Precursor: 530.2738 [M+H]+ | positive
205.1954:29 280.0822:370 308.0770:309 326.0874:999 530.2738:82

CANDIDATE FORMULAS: C29H39NO8 (-2.0 ppm), C25H44ClN5OS2 (-2.0 ppm), C24H43Cl2F6N (-2.2 ppm), C21H39F4N7S2 (+3.9 ppm), C26H33F6N5 (+4.7 ppm); 105 CHNOPSFCl formulas within 5 ppm
FORMULA: C29H39NO8
FRAGMENTS: 326.0874 C14H16NO8+; 308.0770 C14H14NO7+; 280.0822 C13H14NO6+
SMILES: COc1cc2c(c(O)c1OCC=C(C)CCC=C(C)CCC=C(C)C)CN(C(CCC(=O)O)C(=O)O)C2=O
INSTRUMENT: Orbitrap ID-X
COLLISION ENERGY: NCE 15%
